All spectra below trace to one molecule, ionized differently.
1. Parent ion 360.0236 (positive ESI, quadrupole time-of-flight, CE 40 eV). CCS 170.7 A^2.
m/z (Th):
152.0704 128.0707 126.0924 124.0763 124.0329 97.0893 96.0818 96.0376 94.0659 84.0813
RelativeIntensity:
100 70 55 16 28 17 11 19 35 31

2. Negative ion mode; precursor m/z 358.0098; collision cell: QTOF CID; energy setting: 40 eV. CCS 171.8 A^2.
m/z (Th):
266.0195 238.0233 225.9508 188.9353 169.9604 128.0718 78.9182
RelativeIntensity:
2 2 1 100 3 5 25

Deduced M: 359.0163 from 360.0236 as [M+H]+, 359.0171 from 358.0098 as [M-H]-.
Q: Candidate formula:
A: C14H15BrFNO4
Q: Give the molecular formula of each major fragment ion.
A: from the [M-H]- precursor, 188.9353 C6H3BrFO-, 128.0718 C6H10NO2-, 78.9182 Br-
Q: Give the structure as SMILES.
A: O=C(O)C1CCCN(C(=O)COc2ccc(Br)cc2F)C1
